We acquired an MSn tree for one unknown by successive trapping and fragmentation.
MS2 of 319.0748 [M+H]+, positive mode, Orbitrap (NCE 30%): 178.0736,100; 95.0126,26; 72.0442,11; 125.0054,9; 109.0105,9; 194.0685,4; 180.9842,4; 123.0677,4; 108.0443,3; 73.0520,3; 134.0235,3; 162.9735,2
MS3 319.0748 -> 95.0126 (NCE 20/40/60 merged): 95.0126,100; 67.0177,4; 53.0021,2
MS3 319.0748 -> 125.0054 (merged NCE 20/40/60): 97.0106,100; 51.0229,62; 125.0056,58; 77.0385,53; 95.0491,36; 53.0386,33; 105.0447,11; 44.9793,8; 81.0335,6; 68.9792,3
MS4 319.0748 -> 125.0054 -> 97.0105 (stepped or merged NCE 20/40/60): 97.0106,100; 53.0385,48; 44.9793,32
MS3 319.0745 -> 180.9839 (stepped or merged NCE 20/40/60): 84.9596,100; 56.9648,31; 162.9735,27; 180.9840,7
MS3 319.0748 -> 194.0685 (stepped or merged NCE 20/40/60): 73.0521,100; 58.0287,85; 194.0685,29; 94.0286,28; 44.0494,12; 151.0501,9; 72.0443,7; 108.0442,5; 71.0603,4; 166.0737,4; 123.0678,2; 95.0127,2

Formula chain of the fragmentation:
C15H15N2O4S+ -(C9H10N2O3)-> C6H5OS+ -(CO)-> C5H5S+
C15H15N2O4S+ -(C8H12NO)-> C7H3NO3S+
- Elemental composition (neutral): C15H14N2O4S
- Top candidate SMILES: CN(C)c1oc(-c2ccco2)nc1S(=O)(=O)c1ccccc1
